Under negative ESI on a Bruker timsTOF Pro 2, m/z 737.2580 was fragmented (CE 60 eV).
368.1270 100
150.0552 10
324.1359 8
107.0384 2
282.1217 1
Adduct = [2M-H]-
Formula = C19H19N3O5
Fragments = 368.1270 C19H18N3O5-; 324.1359 C18H18N3O3-; 150.0552 C8H8NO2-
Smiles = N(C(C)=O)c1ccc(O)c(C(=O)NCc2cccc(N3CCOC3=O)c2)c1
